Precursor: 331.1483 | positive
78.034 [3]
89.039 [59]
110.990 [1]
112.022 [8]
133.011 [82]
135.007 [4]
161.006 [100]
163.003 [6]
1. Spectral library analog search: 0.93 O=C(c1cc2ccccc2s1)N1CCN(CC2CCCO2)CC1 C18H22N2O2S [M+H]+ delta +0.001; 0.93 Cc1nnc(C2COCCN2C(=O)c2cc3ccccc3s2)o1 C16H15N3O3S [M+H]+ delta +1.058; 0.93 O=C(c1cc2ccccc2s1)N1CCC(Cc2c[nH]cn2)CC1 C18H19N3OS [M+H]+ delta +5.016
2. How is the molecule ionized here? [M+H]+
3. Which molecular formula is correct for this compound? C18H22N2O2S
4. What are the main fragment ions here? 161.006 C9H5OS+; 133.011 C8H5S+
5. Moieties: amide, alcohol, tertiary amine, benzene ring, piperazine, thiophene
6. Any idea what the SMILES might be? O=C(c1cc2ccccc2s1)N1CCN(C2CCCC2O)CC1
7. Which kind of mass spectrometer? Bruker timsTOF Pro 2
8. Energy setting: 60 eV
9. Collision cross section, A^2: 184.5
